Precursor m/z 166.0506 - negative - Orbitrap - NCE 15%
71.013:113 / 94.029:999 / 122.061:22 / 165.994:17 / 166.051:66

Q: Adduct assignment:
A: [M-H]-
Q: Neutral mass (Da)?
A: 167.0582
Q: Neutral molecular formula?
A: C8H9NO3
Q: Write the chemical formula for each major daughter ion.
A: 94.029 C5H4NO-, 71.013 C3H3O2-
Q: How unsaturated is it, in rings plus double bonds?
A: 5
Q: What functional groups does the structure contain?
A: carboxylic acid; pyridine
Q: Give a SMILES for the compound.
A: CC(Oc1cccnc1)C(=O)O
